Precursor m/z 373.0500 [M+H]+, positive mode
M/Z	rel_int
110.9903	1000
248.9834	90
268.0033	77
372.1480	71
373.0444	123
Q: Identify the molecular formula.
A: C15H14F2N2O3S2
Q: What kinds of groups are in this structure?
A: amide; sulfonamide; benzene ring; piperazine; thiophene; aryl fluoride
Q: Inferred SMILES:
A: O=C(c1ccsc1)N1CCN(S(=O)(=O)c2ccc(F)cc2F)CC1
Q: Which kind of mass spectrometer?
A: Bruker timsTOF Pro 2
Q: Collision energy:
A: 20/40/60 eV combined
Q: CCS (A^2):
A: 177.6
